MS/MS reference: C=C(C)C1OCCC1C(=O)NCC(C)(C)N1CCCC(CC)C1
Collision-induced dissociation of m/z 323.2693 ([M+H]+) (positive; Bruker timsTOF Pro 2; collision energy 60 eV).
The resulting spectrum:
140.1080 [5%] (C8H14NO+)
124.1129 [6%] (C8H14N+)
114.1283 [100%] (C7H16N+)
113.0963 [11%] (C7H13O+)
111.0817 [5%] (C7H11O+)
97.0655 [7%] (C6H9O+)
95.0864 [57%] (C7H11+)
93.0707 [17%] (C7H9+)
91.0549 [11%] (C7H7+)
83.0862 [6%] (C6H11+)
79.0550 [11%] (C6H7+)
77.0395 [13%] (C6H5+)
72.0815 [23%] (C4H10N+)
69.0707 [5%] (C5H9+)
69.0346 [9%] (C4H5O+)
67.0553 [9%] (C5H7+)
CCS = 182.5
